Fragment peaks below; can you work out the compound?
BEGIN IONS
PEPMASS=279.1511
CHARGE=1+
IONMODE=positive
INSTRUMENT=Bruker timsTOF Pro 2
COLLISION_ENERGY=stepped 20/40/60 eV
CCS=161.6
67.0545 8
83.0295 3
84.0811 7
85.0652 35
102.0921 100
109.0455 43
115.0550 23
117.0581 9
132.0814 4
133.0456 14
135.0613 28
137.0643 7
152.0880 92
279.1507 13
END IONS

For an [M+H]+ ion, the uncharged species has mass 279.1511 - 1.0073 = 278.1438 Da.
A 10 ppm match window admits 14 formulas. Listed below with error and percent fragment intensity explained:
C15H19FN2O2 +2.8 ppm, 100%
C15H22N2OS -5.3 ppm, 50%
C18H18N2O +6.9 ppm, 50%
C8H16F2N8O +8.3 ppm, 100%
C8H16F2N8O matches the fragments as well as C15H19FN2O2; still, the formula is C15H19FN2O2 (+2.8 ppm, RDBE 7).
Main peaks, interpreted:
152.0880 C9H11FN+, loss of C6H9NO2
135.0613 C9H8F+, loss of C6H12N2O2
109.0455 C7H6F+, loss of C8H14N2O2; fluorobenzyl
102.0921 C5H12NO+, loss of C10H8FNO
85.0652 C5H9O+, loss of C10H11FN2O
Final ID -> O=C(NCC1CCCO1)NC1CC1c1ccccc1F | C15H19FN2O2
Without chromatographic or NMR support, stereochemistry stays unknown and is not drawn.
